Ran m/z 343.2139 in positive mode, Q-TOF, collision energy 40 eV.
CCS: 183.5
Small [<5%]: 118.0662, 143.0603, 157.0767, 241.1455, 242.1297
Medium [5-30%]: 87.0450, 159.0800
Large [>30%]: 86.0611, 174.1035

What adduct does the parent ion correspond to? [M+H]+
Neutral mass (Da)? 342.2056
What's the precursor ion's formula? C19H27N4O2+
Fragment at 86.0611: C4H8NO+
Formula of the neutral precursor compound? C19H26N4O2
Q: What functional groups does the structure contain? amide, benzene ring, pyrazole
SMILES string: CN(C(=O)CCCNC(=O)C(C)(C)C)c1cc(-c2ccccc2)[nH]n1
